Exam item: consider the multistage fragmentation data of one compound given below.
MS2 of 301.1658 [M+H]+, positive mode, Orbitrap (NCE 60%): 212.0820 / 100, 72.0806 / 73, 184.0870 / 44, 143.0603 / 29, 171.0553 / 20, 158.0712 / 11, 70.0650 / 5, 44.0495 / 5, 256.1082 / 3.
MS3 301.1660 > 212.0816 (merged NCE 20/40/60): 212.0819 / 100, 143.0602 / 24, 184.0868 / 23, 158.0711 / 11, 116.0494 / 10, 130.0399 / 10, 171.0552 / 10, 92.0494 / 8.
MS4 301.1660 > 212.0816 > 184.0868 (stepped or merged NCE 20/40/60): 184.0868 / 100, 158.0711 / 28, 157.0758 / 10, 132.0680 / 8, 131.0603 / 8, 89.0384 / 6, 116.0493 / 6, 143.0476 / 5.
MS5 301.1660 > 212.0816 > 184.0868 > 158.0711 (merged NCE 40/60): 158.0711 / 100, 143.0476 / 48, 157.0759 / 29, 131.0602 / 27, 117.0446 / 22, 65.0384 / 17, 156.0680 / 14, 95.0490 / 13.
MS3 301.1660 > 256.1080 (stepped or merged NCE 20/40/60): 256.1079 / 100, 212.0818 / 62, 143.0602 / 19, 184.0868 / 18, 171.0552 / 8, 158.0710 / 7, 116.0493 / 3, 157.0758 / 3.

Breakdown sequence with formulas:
C16H21N4O2+ -(C4H11NO)-> C12H10N3O+ -(CO)-> C11H10N3+ -(C2H2)-> C9H8N3+
C16H21N4O2+ -(C2H7N)-> C14H14N3O2+
{"formula": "C16H20N4O2", "smiles": "Cc1nn2c3ccccc3n(C)c2c1C(=O)OCCN(C)C", "name": "2-(dimethylamino)ethyl 2,4-dimethyl-4H-pyrazolo[1,5-a]benzimidazole-3-carboxylate"}
